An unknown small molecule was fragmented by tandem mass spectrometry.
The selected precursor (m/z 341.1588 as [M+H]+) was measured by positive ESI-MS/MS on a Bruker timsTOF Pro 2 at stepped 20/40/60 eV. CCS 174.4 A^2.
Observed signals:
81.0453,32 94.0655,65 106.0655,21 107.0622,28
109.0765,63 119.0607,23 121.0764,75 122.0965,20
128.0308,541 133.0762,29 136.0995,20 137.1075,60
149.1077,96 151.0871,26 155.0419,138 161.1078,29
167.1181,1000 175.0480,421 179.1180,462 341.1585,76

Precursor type [M+H]+; M(neutral) = 341.1588 - 1.0073 = 340.1515 Da.
Tolerance 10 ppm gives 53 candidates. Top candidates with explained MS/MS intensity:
C16H19F3N4O +1.3 ppm, 98%
C13H20F4N4O2 -2.1 ppm, 91%
C14H24F3N2O2P -3.6 ppm, 92%
C16H19F3N4O explains the most fragment signal, so it is taken as the formula (+1.3 ppm, 8 rings plus double bonds).
Given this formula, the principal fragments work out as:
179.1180 C10H15N2O+, loss of C6H5F3N2
175.0480 C7H6F3N2+, loss of C9H14N2O
167.1181 C9H15N2O+, loss of C7H5F3N2
155.0419 C7H5F2N2+, loss of C9H15FN2O
149.1077 C9H13N2+, loss of C7H7F3N2O
128.0308 C6H4F2N+, loss of C10H16FN3O
121.0764 C7H9N2+, loss of C9H11F3N2O
109.0765 C6H9N2+, loss of C10H11F3N2O
94.0655 C6H8N+, loss of C10H12F3N3O
Fragments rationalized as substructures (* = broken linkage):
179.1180 *CC1CCOC1c1cnn(CC)c1
175.0480 *CNc1ncccc1C(F)(F)F
167.1181 *C1CCOC1c1cnn(CC)c1
109.0765 *C(*)c1cnn(CC)c1
Pretty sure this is rac-N-{[(2R,3S)-2-(1-ethyl-1H-pyrazol-4-yl)oxolan-3-yl]methyl}-3-(trifluoromethyl)pyridin-2-amine, C16H19F3N4O, SMILES CCn1cc(C2OCCC2CNc2ncccc2C(F)(F)F)cn1.
